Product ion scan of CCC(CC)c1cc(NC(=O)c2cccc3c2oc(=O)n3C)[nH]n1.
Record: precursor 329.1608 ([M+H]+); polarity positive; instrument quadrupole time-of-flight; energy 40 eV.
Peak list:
• 120.0452  89 [C7H6NO+]
• 148.0402  44 [C8H6NO2+]
• 176.0352  615 [C9H6NO3+]
• 241.0727  136 [C12H9N4O2+]
• 267.0884  375 [C14H11N4O2+]
• 283.1562  53 [C16H19N4O+]
• 285.0984  25 [C14H13N4O3+]
• 311.1503  999 [C17H19N4O2+]
Ion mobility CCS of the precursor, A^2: 183.9
